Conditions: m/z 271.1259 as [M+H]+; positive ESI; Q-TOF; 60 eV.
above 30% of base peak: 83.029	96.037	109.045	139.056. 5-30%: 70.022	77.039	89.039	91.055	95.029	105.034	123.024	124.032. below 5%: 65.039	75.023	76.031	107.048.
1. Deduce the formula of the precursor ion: C13H17F2N2O2+
2. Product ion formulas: 124.032 C7H5FO+; 109.045 C7H6F+; 96.037 C6H5F+; 83.029 C5H4F+; 77.039 C6H5+
3. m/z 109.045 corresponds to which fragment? C7H6F+
4. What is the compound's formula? C13H16F2N2O2
5. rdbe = 6
6. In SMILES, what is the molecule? c1(CN2CC(F)CC2C(N)=O)cccc(OC)c1F
